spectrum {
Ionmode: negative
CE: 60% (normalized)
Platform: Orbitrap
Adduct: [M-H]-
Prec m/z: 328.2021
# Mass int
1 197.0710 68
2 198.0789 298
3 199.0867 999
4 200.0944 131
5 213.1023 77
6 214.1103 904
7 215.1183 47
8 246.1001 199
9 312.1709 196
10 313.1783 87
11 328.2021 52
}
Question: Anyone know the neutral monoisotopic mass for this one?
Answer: 329.2103
Question: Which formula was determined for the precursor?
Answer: C19H26N3O2-
Question: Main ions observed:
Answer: 313.1783 C18H23N3O2-, 312.1709 C18H22N3O2-, 214.1103 C13H14N2O-, 213.1023 C13H13N2O-, 200.0944 C12H12N2O-, 199.0867 C12H11N2O-, 198.0789 C12H10N2O-, 197.0710 C12H9N2O-
Question: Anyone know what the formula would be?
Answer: C19H27N3O2
Question: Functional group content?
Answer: tertiary amine, aniline nitrogen, benzene ring, pyridine, morpholine
Question: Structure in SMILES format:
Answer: Cc1[nH]c2ccc(N(C)C)cc2c(=O)c1CN1CC(C)OC(C)C1
